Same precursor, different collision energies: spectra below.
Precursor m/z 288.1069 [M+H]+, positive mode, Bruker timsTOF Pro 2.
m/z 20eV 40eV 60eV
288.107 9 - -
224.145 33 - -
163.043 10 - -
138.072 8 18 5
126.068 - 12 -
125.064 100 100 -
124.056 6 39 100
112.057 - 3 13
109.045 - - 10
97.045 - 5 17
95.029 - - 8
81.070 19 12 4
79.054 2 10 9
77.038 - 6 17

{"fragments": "124.056 C7H7FN+, 112.057 C6H7FN+, 109.045 C7H6F+, 97.045 C6H6F+, 81.070 C6H9+, 79.054 C6H7+, 77.038 C6H5+", "formula": "C13H18FNO3S", "smiles": "Cc1cc(F)ccc1NS(=O)(=O)CC1CCCCO1"}
